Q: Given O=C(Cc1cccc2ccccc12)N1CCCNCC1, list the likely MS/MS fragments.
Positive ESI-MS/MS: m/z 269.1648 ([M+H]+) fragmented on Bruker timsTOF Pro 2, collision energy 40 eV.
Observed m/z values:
strong (>30%): 141.070
medium (5-30%): 101.108 115.054
weak (<5%): 73.077 84.081
